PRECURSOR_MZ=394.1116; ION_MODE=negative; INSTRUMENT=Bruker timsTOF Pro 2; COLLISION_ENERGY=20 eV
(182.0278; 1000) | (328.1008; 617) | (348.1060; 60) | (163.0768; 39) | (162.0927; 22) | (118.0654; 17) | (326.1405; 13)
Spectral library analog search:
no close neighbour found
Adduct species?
[M+HCOO]-
Candidate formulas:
C18H20FNO3S (-4.0 ppm), C10H21F2N3O6S (+4.3 ppm), C21H16FNO3 (+5.7 ppm), C17H15N7S (+7.0 ppm), C13H16ClN9O (-9.3 ppm); 84 CHNOPSFCl formulas within 10 ppm
What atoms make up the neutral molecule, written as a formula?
C18H20FNO3S
Elemental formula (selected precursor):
C19H21FNO5S-
Number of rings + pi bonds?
9
Suggested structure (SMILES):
C(=O)(CCc1cccc(C)c1)NCCS(=O)(=O)c1ccccc1F
